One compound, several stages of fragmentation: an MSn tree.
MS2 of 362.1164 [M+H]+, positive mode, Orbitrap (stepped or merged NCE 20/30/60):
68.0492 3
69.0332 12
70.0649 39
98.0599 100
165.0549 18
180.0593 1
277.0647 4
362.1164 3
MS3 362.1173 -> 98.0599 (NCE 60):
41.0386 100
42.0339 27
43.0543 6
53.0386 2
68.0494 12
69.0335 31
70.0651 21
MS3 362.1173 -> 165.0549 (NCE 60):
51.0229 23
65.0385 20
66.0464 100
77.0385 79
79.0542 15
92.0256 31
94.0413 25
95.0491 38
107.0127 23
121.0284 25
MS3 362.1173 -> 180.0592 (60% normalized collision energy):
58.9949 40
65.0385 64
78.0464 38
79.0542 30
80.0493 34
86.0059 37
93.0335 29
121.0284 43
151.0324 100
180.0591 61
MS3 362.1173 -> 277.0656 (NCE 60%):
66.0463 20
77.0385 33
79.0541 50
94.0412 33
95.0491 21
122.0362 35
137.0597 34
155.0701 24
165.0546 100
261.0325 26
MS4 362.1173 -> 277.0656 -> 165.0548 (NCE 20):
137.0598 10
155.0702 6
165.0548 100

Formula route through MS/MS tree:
C17H20N3O4S+ -(C12H12N2O3S)-> C5H8NO+
C17H20N3O4S+ -(C8H11N3OS)-> C9H9O3+
C17H20N3O4S+ -(C9H10O4)-> C8H10N3S+
C17H20N3O4S+ -(C4H7NO)-> C13H13N2O3S+ -(C4H4N2S)-> C9H9O3+
{"formula": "C17H19N3O4S", "class": "Benzene and substituted derivatives / Methoxybenzenes", "smiles": "C1CC(=O)N(CN(C(=O)c2ccc(OC)c(OC)c2)c2nccs2)C1"}
